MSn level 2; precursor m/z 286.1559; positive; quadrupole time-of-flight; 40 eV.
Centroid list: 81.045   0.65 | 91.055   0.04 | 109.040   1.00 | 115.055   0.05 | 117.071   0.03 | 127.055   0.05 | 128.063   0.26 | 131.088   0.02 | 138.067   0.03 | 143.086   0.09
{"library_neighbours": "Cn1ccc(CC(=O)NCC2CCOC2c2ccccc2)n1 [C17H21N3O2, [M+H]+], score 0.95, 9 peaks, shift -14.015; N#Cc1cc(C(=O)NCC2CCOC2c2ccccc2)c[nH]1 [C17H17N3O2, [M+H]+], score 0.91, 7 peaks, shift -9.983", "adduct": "[M+H]+", "formula": "C16H19N3O2", "precursor_ion": "C16H20N3O2+", "fragments": "128.063 C10H8+, 109.040 C5H5N2O+, 81.045 C4H5N2+", "diagnostic_ions": "91.055 = benzyl/tropylium", "smiles": "O=C(Cc1ccn[nH]1)NCC1CCOC1c1ccccc1"}
